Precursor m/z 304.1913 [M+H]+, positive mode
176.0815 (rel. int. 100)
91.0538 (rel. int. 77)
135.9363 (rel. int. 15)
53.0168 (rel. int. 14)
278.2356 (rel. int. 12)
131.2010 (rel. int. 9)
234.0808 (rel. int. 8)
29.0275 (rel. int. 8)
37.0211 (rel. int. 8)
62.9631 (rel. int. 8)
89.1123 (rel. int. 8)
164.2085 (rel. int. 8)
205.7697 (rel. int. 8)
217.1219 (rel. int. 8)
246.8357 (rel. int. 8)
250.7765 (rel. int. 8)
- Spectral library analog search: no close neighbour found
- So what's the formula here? C18H25NO3
- Fragment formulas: 176.0815 C11H12O2+; 91.0538 C7H7+; 29.0275 CH3N+
- Resolved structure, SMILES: COc1cccc2cc(C(C)NC3CCC(CO)CC3)oc12
- Instrument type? Bruker timsTOF Pro 2
- CE: stepped 20/40/60 eV
- Collision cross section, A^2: 247.0
